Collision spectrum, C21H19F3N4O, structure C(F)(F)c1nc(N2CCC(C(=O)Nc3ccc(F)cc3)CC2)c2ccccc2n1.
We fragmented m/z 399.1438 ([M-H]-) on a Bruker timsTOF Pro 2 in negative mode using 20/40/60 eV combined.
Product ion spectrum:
strong (>30%): 194.054 [C9H6F2N3-] 399.144 [C21H18F3N4O-]
medium (5-30%): 110.042 142.041 [C8H4N3-] 288.096 [C15H12F2N3O-] 117.046
weak (<5%): 262.116 [C14H14F2N3-]
Collision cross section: 200.4
